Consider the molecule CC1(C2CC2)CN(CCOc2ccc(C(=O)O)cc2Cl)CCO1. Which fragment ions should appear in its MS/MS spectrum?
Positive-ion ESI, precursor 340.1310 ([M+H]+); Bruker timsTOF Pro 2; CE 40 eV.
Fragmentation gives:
strong (>30%): 110.0968 268.0739 340.1316 81.0704 272.0691 114.0920 138.1285 96.0812 199.0158
medium (5-30%): 140.1073 171.0216 82.0666 270.0533 242.0584 79.0548 228.0425
Ion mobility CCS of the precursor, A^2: 178.7
